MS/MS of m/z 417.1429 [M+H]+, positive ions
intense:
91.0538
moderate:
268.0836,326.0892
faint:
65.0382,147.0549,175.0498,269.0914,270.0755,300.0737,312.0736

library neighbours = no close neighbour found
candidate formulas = C9H18F6N8O4 (+0.2 ppm), C16H30ClO8P (-2.5 ppm), C24H20N2O5 (-3.8 ppm); 100 CHNOPSFCl formulas within 5 ppm
formula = C24H20N2O5
fragments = 326.0892 C17H14N2O5+; 312.0736 C16H12N2O5+; 268.0836 C15H12N2O3+; 175.0498 C9H7N2O2+; 91.0538 C7H7+
smiles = COC(=O)c1ccc(Oc2cn[nH]c2-c2ccc(OCc3ccccc3)cc2O)cc1
instrument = Orbitrap ID-X
collision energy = NCE 45%
